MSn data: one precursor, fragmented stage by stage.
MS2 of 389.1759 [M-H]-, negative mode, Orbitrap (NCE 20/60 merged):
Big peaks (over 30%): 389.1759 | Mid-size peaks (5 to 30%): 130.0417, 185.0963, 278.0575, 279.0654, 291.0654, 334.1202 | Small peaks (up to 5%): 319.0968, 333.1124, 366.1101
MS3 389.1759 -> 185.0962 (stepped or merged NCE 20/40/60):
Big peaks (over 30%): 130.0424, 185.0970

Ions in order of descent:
C25H25O4- -(C12H12O3)-> C13H13O-
Which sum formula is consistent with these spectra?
C25H26O4
Proposed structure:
Oc1cc2oc(-c3ccc(O)c(CC=C(C)C)c3)cc(=O)c2cc1CC=C(C)C
Q: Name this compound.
Licoflavone B
